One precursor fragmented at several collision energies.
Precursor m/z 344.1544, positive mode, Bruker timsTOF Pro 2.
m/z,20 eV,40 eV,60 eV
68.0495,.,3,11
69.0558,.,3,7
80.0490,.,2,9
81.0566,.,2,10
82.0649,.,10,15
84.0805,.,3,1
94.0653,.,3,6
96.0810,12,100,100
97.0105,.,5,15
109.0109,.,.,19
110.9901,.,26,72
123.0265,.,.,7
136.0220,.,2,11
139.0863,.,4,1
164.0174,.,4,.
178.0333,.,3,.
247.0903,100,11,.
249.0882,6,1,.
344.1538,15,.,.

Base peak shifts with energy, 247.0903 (C13H15N2OS+) first, then 96.0810 (C6H10N+) at the top of the ramp.
How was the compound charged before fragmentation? [M+H]+. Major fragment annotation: 247.0903 C13H15N2OS+, 136.0220 C7H6NS+, 96.0810 C6H10N+, 82.0649 C5H8N+, 68.0495 C4H6N+. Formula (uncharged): C17H21N5OS. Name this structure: 3,5-dimethyl-1-[(1-{[5-(thiophen-2-yl)-1,2-oxazol-3-yl]methyl}pyrrolidin-2-yl)methyl]-1H-1,2,4-triazole. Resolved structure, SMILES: Cc1nc(C)n(CC2CCCN2Cc2cc(-c3cccs3)on2)n1.
